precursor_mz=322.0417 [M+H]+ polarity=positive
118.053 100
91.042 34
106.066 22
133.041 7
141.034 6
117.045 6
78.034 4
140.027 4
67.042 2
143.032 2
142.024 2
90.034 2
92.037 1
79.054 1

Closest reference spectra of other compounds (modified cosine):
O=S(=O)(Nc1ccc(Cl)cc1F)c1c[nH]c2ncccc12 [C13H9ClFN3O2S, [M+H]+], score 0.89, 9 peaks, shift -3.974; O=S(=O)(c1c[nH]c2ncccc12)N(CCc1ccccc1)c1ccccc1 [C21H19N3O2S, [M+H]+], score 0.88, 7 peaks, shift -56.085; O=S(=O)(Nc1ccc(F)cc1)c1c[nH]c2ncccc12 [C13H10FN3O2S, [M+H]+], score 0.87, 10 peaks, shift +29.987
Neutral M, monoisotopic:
321.0339
What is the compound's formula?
C14H12ClN3O2S
Calculated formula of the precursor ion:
C14H13ClN3O2S+
Report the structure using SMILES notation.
Cc1cc(Cl)ccc1NS(=O)(=O)c1c[nH]c2ncccc12
Instrument:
Bruker timsTOF Pro 2
Collision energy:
60 eV
CCS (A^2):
172.7
